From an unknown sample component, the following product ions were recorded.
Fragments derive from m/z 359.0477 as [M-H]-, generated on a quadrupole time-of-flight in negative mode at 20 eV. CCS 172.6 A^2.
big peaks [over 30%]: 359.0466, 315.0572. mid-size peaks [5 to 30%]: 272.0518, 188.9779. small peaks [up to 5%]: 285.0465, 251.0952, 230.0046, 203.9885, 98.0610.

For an [M-H]- ion, the uncharged species has mass 359.0477 + 1.0073 = 360.0550 Da.
Within 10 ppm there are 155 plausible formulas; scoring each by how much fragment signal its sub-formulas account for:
C9H14F2N4O7S -0.4 ppm, 100%
C14H17ClN2O5S +0.9 ppm, 100%
C13H17N2O6PS +1.3 ppm, 100%
C14H13N6O2PS -2.4 ppm, 100%
Equally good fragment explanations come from C14H17ClN2O5S and C9H14F2N4O7S. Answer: C14H17ClN2O5S, with +0.9 ppm error and RDBE 7.
Going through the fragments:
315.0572 C13H16ClN2O3S-, loss of carbon dioxide (CO2)
272.0518 C12H15ClNO2S-, loss of C2HNO3
188.9779 C7H6ClO2S-, loss of C7H10N2O3
98.0610 C5H8NO-, loss of C9H8ClNO4S
Q: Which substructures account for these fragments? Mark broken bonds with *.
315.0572 *c1cc(Cl)c(C)c(S(=O)(=O)N2CCCC(C(N)=O)C2)c1
272.0518 *c1cc(Cl)c(C)c(S(=O)(=O)N2CCCC(*)C2)c1
188.9779 *c1cc(Cl)c(C)c(S(*)(=O)=O)c1
The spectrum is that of 3-[(3-carbamoylpiperidin-1-yl)sulfonyl]-5-chloro-4-methylbenzoic acid, C14H17ClN2O5S, SMILES Cc1c(Cl)cc(C(=O)O)cc1S(=O)(=O)N1CCCC(C(N)=O)C1.
